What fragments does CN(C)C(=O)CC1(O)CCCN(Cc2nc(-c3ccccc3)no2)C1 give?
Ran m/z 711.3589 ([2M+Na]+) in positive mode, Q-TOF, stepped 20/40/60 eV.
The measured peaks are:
DOMINANT: 367.175 [C18H24N4NaO3+]
INTERMEDIATE: 221.127 [C10H18N2NaO2+], 280.105 [C14H15N3NaO2+]
MINOR: 199.145
CCS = 254.7
